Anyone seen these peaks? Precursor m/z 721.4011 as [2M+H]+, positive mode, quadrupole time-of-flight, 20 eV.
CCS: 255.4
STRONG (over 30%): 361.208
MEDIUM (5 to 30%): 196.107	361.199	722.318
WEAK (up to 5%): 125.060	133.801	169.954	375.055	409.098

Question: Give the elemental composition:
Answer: C19H25FN4O2
Question: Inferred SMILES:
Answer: O=C(NC1CC(c2ccccc2F)C1)N1CCC(N2CCNC2=O)CC1
